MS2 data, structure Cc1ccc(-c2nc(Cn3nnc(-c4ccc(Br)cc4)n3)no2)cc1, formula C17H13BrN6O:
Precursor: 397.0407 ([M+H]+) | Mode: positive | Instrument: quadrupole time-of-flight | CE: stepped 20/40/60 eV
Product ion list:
dominant (above 30% of base peak): 143.0735	173.0716 [C10H9N2O+]	397.0412 [C17H14BrN6O+]
intermediate (5-30%): 91.0546 [C7H7+]	117.0575	119.0498	142.0655	181.9612
minor (below 5%): 115.0539	116.0505	116.0625	128.0505
CCS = 194.3
